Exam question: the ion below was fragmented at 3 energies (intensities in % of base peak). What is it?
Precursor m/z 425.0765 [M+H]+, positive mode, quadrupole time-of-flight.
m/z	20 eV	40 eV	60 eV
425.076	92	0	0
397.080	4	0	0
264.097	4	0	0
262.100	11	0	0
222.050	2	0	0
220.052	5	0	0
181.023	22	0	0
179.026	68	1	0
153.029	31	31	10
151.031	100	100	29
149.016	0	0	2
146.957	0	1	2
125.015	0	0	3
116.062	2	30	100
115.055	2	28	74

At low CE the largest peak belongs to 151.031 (C9H8Cl+); by high CE, 116.062 (C9H8+) is largest.
{"fragments": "262.100 C15H17ClNO+; 179.026 C10H8ClO+; 151.031 C9H8Cl+; 116.062 C9H8+; 115.055 C9H7+", "formula": "C19H21ClN2O3S2", "smiles": "O=C(N1CCC(NS(=O)(=O)c2cccs2)CC1)C1(c2ccc(Cl)cc2)CC1"}
